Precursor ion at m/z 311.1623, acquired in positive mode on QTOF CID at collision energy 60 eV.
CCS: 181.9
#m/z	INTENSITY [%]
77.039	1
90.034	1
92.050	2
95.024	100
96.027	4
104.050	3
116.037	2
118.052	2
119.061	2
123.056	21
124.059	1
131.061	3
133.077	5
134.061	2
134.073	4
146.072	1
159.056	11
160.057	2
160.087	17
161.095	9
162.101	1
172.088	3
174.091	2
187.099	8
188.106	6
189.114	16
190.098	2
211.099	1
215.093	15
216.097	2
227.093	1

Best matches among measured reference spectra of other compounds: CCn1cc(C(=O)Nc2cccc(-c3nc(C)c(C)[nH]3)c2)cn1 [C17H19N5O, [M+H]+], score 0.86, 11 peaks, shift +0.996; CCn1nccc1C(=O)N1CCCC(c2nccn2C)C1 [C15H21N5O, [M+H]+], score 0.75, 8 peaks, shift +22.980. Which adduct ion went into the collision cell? [M+H]+. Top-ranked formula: C16H18N6O. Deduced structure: CCn1cc(C(=O)Nc2cccc(-c3nnc(C)n3C)c2)cn1.
